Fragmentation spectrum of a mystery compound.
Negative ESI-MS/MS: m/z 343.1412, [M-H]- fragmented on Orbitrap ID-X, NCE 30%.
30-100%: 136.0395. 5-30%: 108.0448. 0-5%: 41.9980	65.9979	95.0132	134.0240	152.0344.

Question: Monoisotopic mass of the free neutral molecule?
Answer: 344.1485
Question: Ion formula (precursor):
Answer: C17H19N4O4-
Question: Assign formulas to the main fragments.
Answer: 108.0448 C6H6NO-; 41.9980 CNO-
Question: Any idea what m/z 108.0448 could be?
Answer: C6H6NO-
Question: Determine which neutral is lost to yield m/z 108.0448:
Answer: C11H13N3O3
Question: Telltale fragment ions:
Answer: 41.9980 = cyanate
Question: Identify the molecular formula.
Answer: C17H20N4O4
Question: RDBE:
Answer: 10
Question: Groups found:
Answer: urea; benzene ring
Question: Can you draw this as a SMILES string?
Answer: Cc1noc(C2(NC(=O)Nc3ccc4c(c3)OCO4)CCCCC2)n1
